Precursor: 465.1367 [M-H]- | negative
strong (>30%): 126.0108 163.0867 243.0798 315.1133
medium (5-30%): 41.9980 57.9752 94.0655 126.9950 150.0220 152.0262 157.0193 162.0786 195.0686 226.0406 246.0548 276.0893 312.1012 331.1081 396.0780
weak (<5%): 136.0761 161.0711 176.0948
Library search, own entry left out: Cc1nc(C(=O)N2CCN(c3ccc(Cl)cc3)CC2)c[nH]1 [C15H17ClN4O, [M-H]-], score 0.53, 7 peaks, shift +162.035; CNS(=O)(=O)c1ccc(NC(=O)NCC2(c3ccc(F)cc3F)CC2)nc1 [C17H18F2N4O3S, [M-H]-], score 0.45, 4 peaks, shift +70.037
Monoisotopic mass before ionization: 466.1442
Molecular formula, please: C21H27ClN4O4S
Assigned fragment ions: 396.0780 C17H19ClN3O4S-; 94.0655 C6H8N-; 41.9980 CNO-
Anyone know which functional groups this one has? amide; aniline nitrogen; sulfonamide; benzene ring; piperazine; morpholine; aryl chloride
Enter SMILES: Cc1[nH]c(C(=O)N2CCN(c3cccc(Cl)c3)CC2)c(C)c1S(=O)(=O)N1CCOCC1
Name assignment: 4-({5-[4-(3-CHLOROPHENYL)PIPERAZINE-1-CARBONYL]-2,4-DIMETHYL-1H-PYRROL-3-YL}SULFONYL)MORPHOLINE
Which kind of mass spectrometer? Orbitrap ID-X
Collision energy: NCE 60
